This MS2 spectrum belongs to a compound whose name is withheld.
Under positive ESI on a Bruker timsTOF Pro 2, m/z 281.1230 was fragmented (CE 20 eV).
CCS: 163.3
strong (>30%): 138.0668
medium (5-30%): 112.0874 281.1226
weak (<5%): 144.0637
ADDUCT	[M+H]+
FORMULA	C10H15F3N4O2
SMILES	Cc1cc(NC(=O)NCCC(O)C(F)(F)F)n(C)n1
